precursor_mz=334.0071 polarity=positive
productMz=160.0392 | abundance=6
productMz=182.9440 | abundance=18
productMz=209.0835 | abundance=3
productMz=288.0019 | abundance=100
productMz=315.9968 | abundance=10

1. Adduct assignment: [M+H]+
2. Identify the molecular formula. C15H12BrNO3
3. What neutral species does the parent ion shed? H2O (water) to 315.9968; CH2O2 (formic acid (or H2O + CO)) to 288.0019
4. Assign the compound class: Benzenoids > Benzene and substituted derivatives > Benzophenones
5. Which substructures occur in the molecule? carboxylic acid; ketone; aniline nitrogen; benzene ring; aryl bromide
6. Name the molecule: Bromfenac
7. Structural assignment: C(C(=O)O)c1cccc(C(=O)c2ccc(Br)cc2)c1N
8. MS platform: Orbitrap ID-X
9. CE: NCE 30
